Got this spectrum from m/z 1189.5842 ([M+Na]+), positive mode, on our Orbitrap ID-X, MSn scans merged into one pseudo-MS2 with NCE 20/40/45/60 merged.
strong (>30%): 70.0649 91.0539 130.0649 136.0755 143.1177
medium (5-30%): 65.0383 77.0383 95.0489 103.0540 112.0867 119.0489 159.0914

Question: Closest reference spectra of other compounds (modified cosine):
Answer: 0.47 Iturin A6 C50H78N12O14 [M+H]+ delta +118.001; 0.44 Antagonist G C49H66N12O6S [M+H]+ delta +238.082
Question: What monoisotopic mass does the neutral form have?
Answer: 1166.5985
Question: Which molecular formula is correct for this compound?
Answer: C56H78N16O12
Question: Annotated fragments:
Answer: 143.1177 C7H15N2O+; 136.0755 C8H10NO+; 130.0649 C9H8N+; 91.0539 C7H7+; 70.0649 C4H8N+
Question: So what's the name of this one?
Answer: Alarelin
Question: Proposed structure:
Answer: CCNC(=O)C1CCCN1C(=O)C(CCCN=C(N)N)NC(=O)C(CC(C)C)NC(=O)C(C)NC(=O)C(Cc1ccc(O)cc1)NC(=O)C(CO)NC(=O)C(Cc1c[nH]c2ccccc12)NC(=O)C(Cc1cnc[nH]1)NC(=O)C1CCC(=O)N1
